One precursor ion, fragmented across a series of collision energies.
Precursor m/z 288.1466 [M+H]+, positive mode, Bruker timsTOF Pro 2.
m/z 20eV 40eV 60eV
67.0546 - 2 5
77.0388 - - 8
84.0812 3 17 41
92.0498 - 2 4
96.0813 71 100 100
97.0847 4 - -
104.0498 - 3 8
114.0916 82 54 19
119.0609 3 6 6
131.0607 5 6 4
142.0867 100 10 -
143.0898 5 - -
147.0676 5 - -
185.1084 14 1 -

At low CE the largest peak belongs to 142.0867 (C7H12NO2+); by high CE, 96.0813 (C6H10N+) is largest.
Fragments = 142.0867 C7H12NO2+; 114.0916 C6H12NO+; 96.0813 C6H10N+; 84.0812 C5H10N+
Formula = C14H17N5O2
Smiles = O=C(O)C1(NCc2nnnn2-c2ccccc2)CCCC1
